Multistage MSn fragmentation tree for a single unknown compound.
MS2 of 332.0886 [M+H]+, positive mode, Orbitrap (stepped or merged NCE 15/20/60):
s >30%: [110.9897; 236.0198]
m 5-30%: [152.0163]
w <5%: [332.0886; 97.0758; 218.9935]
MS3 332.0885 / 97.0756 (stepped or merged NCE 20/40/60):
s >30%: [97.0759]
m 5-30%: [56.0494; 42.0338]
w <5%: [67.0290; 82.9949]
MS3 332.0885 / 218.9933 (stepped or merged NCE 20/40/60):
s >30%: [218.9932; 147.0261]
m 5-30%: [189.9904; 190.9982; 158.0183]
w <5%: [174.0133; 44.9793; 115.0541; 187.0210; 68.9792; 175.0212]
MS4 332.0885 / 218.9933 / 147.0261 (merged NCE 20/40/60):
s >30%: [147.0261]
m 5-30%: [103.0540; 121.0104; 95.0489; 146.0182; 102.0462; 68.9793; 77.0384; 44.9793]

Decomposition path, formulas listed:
C16H18N3OS2+, minus C11H9NOS2 gives C5H9N2+
C16H18N3OS2+, minus C5H11N3 gives C11H7OS2+
{"formula": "C16H17N3OS2", "smiles": "Cc1cc(C)n(C(CNC(=O)c2cccs2)c2cccs2)n1"}
